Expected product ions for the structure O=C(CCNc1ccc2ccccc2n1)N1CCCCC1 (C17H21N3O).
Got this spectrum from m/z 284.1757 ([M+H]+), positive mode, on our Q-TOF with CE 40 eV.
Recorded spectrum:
Large [30-100%]: 140.107 [C8H14NO+],145.076 [C9H9N2+],157.076 [C10H9N2+] | Medium [5-30%]: 84.081 [C5H10N+],86.097 [C5H12N+],112.076 [C6H10NO+],128.050 [C9H6N+] | Small [0-5%]: 199.087 [C12H11N2O+]
